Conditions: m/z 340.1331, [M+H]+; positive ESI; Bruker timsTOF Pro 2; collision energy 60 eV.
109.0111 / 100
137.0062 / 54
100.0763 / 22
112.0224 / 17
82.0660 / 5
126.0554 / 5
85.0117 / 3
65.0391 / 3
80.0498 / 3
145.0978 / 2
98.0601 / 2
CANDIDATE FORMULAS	C14H19FN5O2P (-0.6 ppm), C15H21N3O4S (+1.6 ppm), C16H22NO5P (+6.7 ppm), C21H16F3N (+6.9 ppm); 59 CHNOPSFCl formulas within 10 ppm
FORMULA	C15H21N3O4S
FRAGMENTS	137.0062 C7H5OS+, 112.0224 C5H6NS+, 109.0111 C6H5S+, 100.0763 C5H10NO+, 82.0660 C5H8N+
SMILES	CC(=O)NC(CC(=O)N1CCCC(O)(C(N)=O)C1)c1cccs1
